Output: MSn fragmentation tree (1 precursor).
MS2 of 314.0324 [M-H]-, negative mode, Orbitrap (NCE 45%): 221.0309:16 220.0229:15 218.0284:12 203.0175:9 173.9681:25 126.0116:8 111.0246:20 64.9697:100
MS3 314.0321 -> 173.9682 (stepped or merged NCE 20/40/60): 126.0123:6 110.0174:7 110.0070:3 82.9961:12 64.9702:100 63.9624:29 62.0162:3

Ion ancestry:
C13H13FNO3S2- -(C8H9FO)-> C5H4NO2S2-
Q: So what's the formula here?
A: C13H14FNO3S2
Q: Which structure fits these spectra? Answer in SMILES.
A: c1sccc1CNS(=O)(=O)c1ccc(OCC)c(F)c1
